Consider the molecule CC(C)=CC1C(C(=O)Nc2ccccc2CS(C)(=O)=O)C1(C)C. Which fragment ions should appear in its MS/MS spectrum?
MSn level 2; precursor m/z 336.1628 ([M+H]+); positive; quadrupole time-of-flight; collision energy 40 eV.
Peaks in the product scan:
77.040 57 C6H5+
79.056 132 C6H7+
81.071 788 C6H9+
91.055 42 C7H7+
93.071 57 C7H9+
95.086 225 C7H11+
105.071 60 C8H9+
106.066 77 C7H8N+
107.087 39 C8H11+
109.066 137 C7H9O+
109.102 82 C8H13+
121.102 56 C9H13+
123.118 922 C9H15+
132.045 999 C8H6NO+
133.102 44 C10H13+
151.113 179 C10H15O+
CCS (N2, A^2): 180.8
